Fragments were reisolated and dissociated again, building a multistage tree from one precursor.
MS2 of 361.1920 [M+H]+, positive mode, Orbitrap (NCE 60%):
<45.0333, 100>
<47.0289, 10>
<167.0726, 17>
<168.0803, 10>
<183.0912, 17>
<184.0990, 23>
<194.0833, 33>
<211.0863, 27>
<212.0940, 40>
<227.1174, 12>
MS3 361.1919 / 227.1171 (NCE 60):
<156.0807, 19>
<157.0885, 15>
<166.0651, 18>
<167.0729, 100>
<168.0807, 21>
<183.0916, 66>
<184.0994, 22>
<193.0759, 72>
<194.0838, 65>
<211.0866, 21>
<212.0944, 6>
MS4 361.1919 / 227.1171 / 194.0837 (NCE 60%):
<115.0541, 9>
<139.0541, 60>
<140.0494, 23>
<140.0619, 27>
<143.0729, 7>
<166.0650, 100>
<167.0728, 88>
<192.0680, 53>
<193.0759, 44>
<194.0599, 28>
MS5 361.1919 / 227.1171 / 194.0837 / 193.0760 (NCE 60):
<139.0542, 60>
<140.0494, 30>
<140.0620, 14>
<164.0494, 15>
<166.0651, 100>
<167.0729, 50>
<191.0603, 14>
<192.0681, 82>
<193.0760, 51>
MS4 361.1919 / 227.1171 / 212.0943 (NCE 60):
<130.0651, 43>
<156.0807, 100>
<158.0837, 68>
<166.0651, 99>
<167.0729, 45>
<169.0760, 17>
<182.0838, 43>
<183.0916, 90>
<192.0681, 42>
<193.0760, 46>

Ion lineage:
C20H26FN2O3+, minus C6H11FO2 gives C14H15N2O+, minus CH5O gives C13H10N2+, minus H gives C13H9N2+
C20H26FN2O3+, minus C6H11FO2 gives C14H15N2O+, minus CH3 gives C13H12N2O+
1. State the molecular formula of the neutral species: C20H25FN2O3
2. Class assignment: Styrenes
3. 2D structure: c1(C=Cc2ccc(OCCOCCOCCF)nc2)ccc(NC)cc1
4. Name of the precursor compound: Flobetapir
